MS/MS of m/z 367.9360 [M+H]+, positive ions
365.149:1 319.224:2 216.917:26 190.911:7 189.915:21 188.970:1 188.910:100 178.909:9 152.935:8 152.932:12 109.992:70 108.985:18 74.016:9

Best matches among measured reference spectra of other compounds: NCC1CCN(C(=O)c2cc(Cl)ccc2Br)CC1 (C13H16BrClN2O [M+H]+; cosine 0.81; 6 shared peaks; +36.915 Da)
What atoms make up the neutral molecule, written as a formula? C11H11BrClNO4S
Precursor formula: C11H12BrClNO4S+
Fragment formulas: 188.910 C6H3BrCl+; 109.992 CH4NO3S+; 108.985 C6H2Cl+
Write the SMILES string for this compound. O=C(O)C1CCCN1S(=O)(=O)c1cccc(Br)c1Cl
MS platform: Bruker timsTOF Pro 2
Energy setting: 60 eV
Collision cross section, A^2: 161.1
